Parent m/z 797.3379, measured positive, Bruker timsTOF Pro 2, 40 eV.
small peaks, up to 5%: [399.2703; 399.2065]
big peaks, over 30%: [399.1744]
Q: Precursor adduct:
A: [2M+H]+
Q: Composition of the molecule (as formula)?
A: C20H20F2N6O
